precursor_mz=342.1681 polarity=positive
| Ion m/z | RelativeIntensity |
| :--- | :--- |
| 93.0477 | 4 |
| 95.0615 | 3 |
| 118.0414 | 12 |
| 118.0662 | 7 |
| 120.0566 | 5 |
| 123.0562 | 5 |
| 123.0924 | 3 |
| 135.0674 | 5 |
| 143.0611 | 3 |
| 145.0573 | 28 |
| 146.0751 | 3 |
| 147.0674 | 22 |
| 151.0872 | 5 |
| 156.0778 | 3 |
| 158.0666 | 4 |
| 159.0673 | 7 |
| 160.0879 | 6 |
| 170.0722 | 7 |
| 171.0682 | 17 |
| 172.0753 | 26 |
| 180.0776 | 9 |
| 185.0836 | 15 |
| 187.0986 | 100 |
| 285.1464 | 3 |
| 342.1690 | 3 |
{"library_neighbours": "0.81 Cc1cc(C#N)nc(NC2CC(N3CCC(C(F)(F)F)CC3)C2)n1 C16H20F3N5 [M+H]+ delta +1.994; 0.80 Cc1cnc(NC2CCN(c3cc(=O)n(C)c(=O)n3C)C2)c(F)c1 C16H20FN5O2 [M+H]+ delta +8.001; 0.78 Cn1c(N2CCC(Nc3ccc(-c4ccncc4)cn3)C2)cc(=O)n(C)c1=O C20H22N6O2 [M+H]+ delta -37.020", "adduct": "[M+H]+", "candidate_formulas": "C16H19N7O2 (+2.3 ppm), C10H24ClN7O4 (+8.8 ppm), C14H18F3N7 (+9.5 ppm); 44 CHNOPSFCl formulas within 10 ppm", "formula": "C16H19N7O2", "fragments": "187.0986 C10H11N4+; 185.0836 C10H9N4+; 180.0776 C8H10N3O2+; 171.0682 C9H7N4+; 170.0722 C10H8N3+; 159.0673 C8H7N4+; 147.0674 C7H7N4+; 118.0414 C6H4N3+", "smiles": "Cn1c(N2CCC(Nc3cccc4nncn34)C2)cc(=O)n(C)c1=O", "instrument": "Bruker timsTOF Pro 2", "collision_energy": "40 eV", "ccs": "181.6"}
